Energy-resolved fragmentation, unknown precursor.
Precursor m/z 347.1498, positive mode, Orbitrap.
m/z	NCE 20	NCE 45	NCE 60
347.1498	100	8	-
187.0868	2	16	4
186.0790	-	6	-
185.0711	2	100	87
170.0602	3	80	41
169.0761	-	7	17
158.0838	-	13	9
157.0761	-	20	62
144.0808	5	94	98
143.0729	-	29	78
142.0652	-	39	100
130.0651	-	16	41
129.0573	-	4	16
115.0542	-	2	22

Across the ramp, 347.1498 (C20H19N4O2+) is the base peak at the low end and 142.0652 (C10H8N+) at the high end.
{"adduct": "[M+H]+", "fragments": "187.0868 C11H11N2O+, 185.0711 C11H9N2O+, 170.0602 C11H8NO+, 169.0761 C11H9N2+, 158.0838 C10H10N2+, 157.0761 C10H9N2+, 144.0808 C10H10N+, 143.0729 C10H9N+", "formula": "C20H18N4O2", "smiles": "CC(=O)Nc1ccc(C=NNC(=O)c2cc3ccccc3nc2C)cc1"}
